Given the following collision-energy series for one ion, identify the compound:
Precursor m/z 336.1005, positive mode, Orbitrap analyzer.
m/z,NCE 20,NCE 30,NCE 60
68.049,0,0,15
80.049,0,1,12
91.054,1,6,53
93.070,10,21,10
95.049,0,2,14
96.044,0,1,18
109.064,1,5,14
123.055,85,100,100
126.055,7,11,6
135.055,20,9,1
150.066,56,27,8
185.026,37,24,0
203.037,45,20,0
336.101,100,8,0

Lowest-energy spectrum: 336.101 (C15H18N3O4S+) on top. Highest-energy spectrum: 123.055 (C6H7N2O+) on top.
adduct: [M+H]+
fragments: 185.026 C8H9O3S+; 150.066 C7H8N3O+; 135.055 C7H7N2O+; 123.055 C6H7N2O+; 109.064 C7H9O+; 93.070 C7H9+; 91.054 C7H7+
formula: C15H17N3O4S
smiles: COc1ccc(C)cc1S(=O)(=O)N1CCc2nc[nH]c(=O)c2C1
